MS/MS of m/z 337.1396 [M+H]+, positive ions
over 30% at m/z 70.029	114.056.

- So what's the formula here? C16H20N2O6
- What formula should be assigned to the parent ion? C16H21N2O6+
- Canonical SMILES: O=C(Oc1ccc(OC(=O)N2CCOCC2)cc1)N1CCOCC1
- Instrument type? Bruker timsTOF Pro 2
- CE: 40 eV
- Collision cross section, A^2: 187.1
